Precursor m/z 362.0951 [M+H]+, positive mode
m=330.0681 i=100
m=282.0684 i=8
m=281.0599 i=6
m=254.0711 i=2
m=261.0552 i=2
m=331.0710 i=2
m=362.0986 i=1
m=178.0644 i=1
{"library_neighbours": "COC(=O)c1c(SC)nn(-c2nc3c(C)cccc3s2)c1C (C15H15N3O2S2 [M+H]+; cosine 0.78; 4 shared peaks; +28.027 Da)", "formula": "C17H13F2N3O4", "fragments": "330.0681 C16H10F2N3O3+", "smiles": "COC(=O)c1n[nH]c2ccc(NC(=O)c3ccc(OC(F)F)cc3)cc12", "instrument": "Bruker timsTOF Pro 2", "collision_energy": "20 eV", "ccs": "291.9"}
